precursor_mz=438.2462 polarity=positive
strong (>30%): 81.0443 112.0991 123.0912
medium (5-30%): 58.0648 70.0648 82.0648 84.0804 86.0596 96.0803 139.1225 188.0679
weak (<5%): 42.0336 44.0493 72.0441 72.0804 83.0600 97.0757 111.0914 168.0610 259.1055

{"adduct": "[M+H]+", "neutral_mass": "437.2402", "candidate_formulas": "C19H37ClFN5OS (-0.5 ppm), C22H38F3NS2 (-2.0 ppm), C22H36ClN5S (+2.1 ppm), C22H30F3N5O (-3.0 ppm), C14H31F4N7O4 (+3.6 ppm); 34 CHNOPSFCl formulas within 5 ppm", "formula": "C22H30F3N5O", "fragments": "123.0912 C7H11N2+; 112.0991 C6H12N2+; 96.0803 C6H10N+; 84.0804 C5H10N+; 82.0648 C5H8N+; 81.0443 C4H5N2+; 70.0648 C4H8N+; 58.0648 C3H8N+", "rdbe": "9", "smiles": "CC(C(=O)Nc1ccccc1C(F)(F)F)N1CCCN(Cc2nccn2C(C)C)CC1", "instrument": "Orbitrap ID-X", "collision_energy": "60% (normalized)"}
